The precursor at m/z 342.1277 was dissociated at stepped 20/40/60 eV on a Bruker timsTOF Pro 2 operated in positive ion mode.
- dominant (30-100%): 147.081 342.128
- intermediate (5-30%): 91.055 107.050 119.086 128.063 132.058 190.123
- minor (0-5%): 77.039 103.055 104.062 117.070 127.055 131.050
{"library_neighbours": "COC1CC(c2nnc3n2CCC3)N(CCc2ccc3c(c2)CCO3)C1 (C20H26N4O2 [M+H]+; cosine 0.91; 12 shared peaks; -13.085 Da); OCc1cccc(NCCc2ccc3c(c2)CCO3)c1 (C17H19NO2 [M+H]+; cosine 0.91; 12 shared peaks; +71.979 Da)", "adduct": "[M+H]+", "neutral_mass": "341.1198", "candidate_formulas": "C18H19N3O2S (+1.8 ppm), C17H24ClNO2S (-3.5 ppm), C20H20ClNO2 (+6.4 ppm); 64 CHNOPSFCl formulas within 10 ppm", "formula": "C18H19N3O2S", "fragments": "190.123 C12H16NO+, 147.081 C10H11O+, 128.063 C10H8+, 127.055 C10H7+, 119.086 C9H11+, 117.070 C9H9+, 107.050 C7H7O+, 91.055 C7H7+", "diagnostic_ions": "107.050 = hydroxybenzyl; 91.055 = benzyl/tropylium", "smiles": "C(CN(C)Cc1nc2ccsc2c(=O)[nH]1)c1ccc2c(c1)CCO2"}
